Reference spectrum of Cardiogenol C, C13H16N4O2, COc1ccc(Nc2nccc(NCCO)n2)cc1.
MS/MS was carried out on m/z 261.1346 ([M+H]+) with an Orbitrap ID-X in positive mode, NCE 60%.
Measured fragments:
Peak m/z: 69.045 157.064 217.109 70.029 185.059 44.050 122.060 200.082 113.071 215.093 95.060 149.071 218.117 245.104 261.135 243.125 199.098 174.090 175.087 201.077
intensity: 100 53 42 34 33 24 24 22 22 20 15 15 15 14 14 13 12 12 12 11
ann: - [C9H7N3+] [C11H13N4O+] - - [C2H6N+] [C7H8NO+] [C11H10N3O+] - [C11H11N4O+] - - - [C12H13N4O2+] [C13H17N4O2+] [C13H15N4O+] [C11H11N4+] - - [C10H9N4O+]
